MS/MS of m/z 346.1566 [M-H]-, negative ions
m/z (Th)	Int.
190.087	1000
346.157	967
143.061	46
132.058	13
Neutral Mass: 347.1634
Formula: C21H21N3O2
Fragments: 190.087 C11H12NO2-, 143.061 C9H7N2-
Smiles: COc1ccc(C2CC2C(=O)NCc2ncc(-c3ccccc3)[nH]2)cc1
Instrument: Bruker timsTOF Pro 2
Collision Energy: stepped 20/40/60 eV
Ccs: 197.3
